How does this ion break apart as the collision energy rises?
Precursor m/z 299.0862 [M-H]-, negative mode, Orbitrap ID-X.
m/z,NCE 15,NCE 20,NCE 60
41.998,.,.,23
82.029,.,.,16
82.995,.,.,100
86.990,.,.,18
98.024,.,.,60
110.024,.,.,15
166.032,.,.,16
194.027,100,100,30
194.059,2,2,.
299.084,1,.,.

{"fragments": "166.032 C8H8NOS-; 110.024 C5H4NO2-; 98.024 C4H4NO2-; 82.995 C4H3S-; 82.029 C4H4NO-; 41.998 CNO-", "formula": "C16H16N2O2S", "smiles": "O=C(NCc1cccs1)C1CC(=O)N(c2ccccc2)C1"}
